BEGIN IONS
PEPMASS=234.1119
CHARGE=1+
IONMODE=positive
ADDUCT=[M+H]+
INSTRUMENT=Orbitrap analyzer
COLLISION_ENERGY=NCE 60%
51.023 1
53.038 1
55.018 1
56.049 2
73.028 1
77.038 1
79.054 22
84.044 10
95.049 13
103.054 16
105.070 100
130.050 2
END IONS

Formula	C13H15NO3
Name	5-oxo-1-(1-phenylethyl)pyrrolidine-3-carboxylic acid
Smiles	CC(c1ccccc1)N1CC(C(=O)O)CC1=O
